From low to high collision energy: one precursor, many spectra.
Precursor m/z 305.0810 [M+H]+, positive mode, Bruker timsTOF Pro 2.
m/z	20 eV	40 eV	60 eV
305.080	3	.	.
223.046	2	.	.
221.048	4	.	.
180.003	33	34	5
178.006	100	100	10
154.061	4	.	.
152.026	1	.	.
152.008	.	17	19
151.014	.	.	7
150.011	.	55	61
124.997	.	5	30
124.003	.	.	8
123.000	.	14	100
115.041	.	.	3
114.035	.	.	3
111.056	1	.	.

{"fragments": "178.006 C9H5ClNO+, 150.011 C8H5ClN+", "formula": "C14H13ClN4O2", "smiles": "c1cccc2[nH]c(C(=O)NC(C)c3nc(C)no3)c(Cl)c12", "name": "3-chloro-N-[1-(3-methyl-1,2,4-oxadiazol-5-yl)ethyl]-1H-indole-2-carboxamide"}
